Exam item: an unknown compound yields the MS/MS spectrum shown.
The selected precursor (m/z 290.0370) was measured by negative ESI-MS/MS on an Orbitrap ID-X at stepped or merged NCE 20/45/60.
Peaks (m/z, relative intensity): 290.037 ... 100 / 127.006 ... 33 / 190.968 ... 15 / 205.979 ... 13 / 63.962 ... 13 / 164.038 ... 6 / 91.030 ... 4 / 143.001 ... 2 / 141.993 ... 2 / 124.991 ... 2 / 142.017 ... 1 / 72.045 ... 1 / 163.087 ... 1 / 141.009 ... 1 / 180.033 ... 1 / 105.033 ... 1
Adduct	[M-H]-
Formula	C10H14ClN3O3S
Groups	sulfonamide; pyridine; aryl chloride
Smiles	Clc1cnc(N)c(S(=O)(=O)NC2(C)CCOC2)c1
